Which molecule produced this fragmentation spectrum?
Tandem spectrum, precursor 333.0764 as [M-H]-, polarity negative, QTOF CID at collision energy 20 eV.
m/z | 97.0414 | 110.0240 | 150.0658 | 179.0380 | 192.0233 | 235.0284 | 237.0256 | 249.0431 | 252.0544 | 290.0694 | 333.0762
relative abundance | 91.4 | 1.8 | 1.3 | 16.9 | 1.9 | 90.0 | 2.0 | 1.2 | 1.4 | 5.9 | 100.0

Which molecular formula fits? C15H15ClN4O3. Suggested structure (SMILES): c1c(C)noc1NC(=O)NC1CCN(c2ccc(Cl)cc2)C1=O. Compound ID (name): 1-[1-(4-chlorophenyl)-2-oxopyrrolidin-3-yl]-3-(3-methyl-1,2-oxazol-5-yl)urea.
